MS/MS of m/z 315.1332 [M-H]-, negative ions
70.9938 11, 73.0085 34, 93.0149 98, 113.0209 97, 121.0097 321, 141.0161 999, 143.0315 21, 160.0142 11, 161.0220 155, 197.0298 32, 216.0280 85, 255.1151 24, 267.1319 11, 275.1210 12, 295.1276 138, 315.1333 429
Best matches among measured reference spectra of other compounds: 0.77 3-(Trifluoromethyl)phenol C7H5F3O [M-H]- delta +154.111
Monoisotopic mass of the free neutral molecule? 316.1399
Formula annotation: C15H19F3N2O2
What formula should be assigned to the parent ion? C15H18F3N2O2-
Groups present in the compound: amide; phenol; tertiary amine; benzene ring; piperidine; trifluoromethyl
Elucidated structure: CN1CCC(CNC(=O)c2cc(O)ccc2C(F)(F)F)CC1
Putative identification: 5-hydroxy-N-[(1-methylpiperidin-4-yl)methyl]-2-(trifluoromethyl)benzamide
MS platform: Bruker timsTOF Pro 2
Which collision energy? 40 eV
CCS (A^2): 179.3
